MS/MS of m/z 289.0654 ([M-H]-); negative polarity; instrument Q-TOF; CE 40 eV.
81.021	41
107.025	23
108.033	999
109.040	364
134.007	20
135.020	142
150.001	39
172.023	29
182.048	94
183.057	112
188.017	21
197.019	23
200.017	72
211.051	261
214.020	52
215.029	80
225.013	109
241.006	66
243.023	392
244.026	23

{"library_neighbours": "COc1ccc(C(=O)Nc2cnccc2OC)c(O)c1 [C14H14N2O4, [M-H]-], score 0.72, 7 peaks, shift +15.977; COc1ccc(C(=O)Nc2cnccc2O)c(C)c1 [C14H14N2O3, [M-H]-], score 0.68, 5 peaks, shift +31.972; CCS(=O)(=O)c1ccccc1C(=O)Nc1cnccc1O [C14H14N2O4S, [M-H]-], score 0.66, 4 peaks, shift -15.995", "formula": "C14H14N2O3S", "precursor_ion": "C14H13N2O3S-", "rdbe": "9", "smiles": "O=S(CC)c1ccccc1C(=O)Nc1ncccc1O"}
